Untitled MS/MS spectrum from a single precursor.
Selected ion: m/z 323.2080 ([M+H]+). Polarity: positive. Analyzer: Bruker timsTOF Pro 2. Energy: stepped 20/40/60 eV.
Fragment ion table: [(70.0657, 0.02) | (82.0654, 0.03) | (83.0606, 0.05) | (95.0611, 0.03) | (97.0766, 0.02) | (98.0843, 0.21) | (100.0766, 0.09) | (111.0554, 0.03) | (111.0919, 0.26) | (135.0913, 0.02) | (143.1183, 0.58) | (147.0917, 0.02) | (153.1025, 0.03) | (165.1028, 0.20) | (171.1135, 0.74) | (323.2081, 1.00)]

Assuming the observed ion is [M+H]+, M is 323.2080 - 1.0073 = 322.2007 Da.
Considering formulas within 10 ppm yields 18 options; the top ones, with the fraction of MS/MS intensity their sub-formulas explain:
C16H26N4O3 +0.7 ppm, 96%
C9H26N10OS -1.4 ppm, 86%
C13H27FN4O4 -2.8 ppm, 82%
C10H27N8O2P +3.9 ppm, 86%
C9H23FN10O2 +5.5 ppm, 86%
Record: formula C16H26N4O3; mass accuracy +0.7 ppm; RDBE 6; chosen by fragment support.
Fragments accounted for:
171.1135 C8H15N2O2+, loss of C8H12N2O
165.1028 C9H13N2O+, loss of C7H14N2O2
143.1183 C7H15N2O+, loss of C9H12N2O2
111.0919 C6H11N2+, loss of C10H16N2O3
98.0843 C5H10N2+, loss of C11H17N2O3
The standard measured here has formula C16H26N4O3 and structure COCCN1CCN(CC2CCOC2c2nccn2C)CC1=O.
